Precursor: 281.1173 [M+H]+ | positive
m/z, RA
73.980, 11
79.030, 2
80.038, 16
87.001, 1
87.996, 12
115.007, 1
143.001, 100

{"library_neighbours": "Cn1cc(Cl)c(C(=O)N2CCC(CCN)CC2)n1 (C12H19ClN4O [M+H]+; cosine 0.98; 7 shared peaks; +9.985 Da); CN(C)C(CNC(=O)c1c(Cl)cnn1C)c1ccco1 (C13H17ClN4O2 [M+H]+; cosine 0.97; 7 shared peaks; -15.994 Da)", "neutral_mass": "280.1091", "formula": "C13H17ClN4O", "smiles": "c1c(Cl)c(C(=O)NCC2(C#N)CCCCC2)nn1C", "instrument": "Bruker timsTOF Pro 2", "collision_energy": "60 eV", "ccs": "163.9"}
